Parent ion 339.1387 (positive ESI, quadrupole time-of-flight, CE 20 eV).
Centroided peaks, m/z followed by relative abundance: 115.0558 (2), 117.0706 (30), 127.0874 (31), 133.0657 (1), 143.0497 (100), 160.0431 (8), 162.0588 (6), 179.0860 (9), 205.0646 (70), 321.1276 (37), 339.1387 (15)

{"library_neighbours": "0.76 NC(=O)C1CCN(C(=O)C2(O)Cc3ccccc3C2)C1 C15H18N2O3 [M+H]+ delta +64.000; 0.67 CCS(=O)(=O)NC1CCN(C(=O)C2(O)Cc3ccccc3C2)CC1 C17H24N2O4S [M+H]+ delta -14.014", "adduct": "[M+H]+", "neutral_mass": "338.1300", "formula": "C16H22N2O4S", "fragments": "321.1276 C16H21N2O3S+; 160.0431 C6H10NO2S+; 143.0497 C10H7O+; 127.0874 C6H11N2O+; 117.0706 C9H9+", "groups": "amide; alcohol; sulfonamide; benzene ring; pyrrolidine", "smiles": "C(=O)(NCC1CCN(S(C)(=O)=O)C1)C1(O)Cc2ccccc2C1"}
